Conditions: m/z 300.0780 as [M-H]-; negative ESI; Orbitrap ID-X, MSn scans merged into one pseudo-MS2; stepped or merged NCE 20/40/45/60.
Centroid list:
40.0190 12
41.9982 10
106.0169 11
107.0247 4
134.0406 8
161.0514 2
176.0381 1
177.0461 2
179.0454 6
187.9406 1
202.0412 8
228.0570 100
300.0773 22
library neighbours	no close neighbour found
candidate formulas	C11H21Cl2NO4 (+1.7 ppm), C10H21ClNO5P (+2.3 ppm), C15H12FN3O3 (-3.3 ppm); 25 CHNOPSFCl formulas within 5 ppm
formula	C15H12FN3O3
fragments	41.9982 CNO-
smiles	CCOC(=O)c1cn2cc(-c3ccc(F)cc3)[nH]c(=O)c2n1
